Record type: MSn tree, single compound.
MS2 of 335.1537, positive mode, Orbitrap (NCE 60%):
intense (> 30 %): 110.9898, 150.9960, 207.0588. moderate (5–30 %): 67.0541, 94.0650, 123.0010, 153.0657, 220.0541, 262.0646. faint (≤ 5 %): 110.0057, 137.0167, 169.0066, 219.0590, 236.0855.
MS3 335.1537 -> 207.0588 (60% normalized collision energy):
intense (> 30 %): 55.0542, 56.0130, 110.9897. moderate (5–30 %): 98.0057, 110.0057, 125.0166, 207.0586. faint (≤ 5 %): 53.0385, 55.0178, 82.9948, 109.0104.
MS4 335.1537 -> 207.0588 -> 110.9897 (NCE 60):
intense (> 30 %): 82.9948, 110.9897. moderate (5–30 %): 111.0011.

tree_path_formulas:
C16H23N4O2S+ -(C6H12N2O)-> C10H11N2OS+
{"adduct": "[M+H]+", "formula": "C16H22N4O2S", "smiles": "CC(C)(C)NC(=O)N1CCCC(c2nnc(-c3ccsc3)o2)C1"}
